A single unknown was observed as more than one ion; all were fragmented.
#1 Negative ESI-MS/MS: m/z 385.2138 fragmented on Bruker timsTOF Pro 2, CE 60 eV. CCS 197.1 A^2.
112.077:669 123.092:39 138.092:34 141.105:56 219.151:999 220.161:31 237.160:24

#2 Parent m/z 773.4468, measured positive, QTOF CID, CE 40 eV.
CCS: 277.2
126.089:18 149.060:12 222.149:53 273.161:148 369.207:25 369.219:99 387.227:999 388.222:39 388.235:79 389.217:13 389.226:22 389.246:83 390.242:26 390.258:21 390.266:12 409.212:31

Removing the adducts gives 386.2211 from 385.2138 as [M-H]-, 386.2198 from 773.4468 as [2M+H]+.
Q: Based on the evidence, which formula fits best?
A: C22H30N2O4
Q: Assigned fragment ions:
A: from the [2M+H]+ precursor, 387.227 C22H31N2O4+, 369.219 C22H29N2O3+, 273.161 C16H21N2O2+, 222.149 C13H20NO2+
Q: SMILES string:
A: C1(C(=O)NCC(C(=O)O)c2ccccc2)CCC(NC(=O)C2CCCC2)CC1
Q: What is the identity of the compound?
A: 3-[(4-cyclopentaneamidocyclohexyl)formamido]-2-phenylpropanoic acid
